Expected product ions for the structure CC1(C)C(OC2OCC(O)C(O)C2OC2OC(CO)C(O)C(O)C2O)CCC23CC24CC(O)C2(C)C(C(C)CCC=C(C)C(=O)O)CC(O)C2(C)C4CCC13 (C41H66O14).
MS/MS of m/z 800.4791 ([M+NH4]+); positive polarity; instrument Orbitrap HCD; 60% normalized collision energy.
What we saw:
DOMINANT [above 30% of base peak] at m/z 81.0695 / 85.0281 / 95.0852 / 97.0281 / 103.0537 / 105.0695 / 107.0852 / 111.0438 / 119.0852 / 131.0490 / 159.1167.
